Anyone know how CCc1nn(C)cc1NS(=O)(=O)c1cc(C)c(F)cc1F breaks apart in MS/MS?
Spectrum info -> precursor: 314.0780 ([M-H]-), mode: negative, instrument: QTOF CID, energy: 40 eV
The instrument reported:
           m/z    intensidade     atribuição
       279.049            255  C12H10FN3O2S-
       264.026            325   C11H7FN3O2S-
       237.013            164
       200.063             53
       190.998            177     C7H5F2O2S-
       173.052            124
       160.042             53
       147.049             54
       134.042            134
       127.037            999        C7H5F2-
       107.031            332         C7H4F-
        63.963             60           O2S-
Collision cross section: 168.7
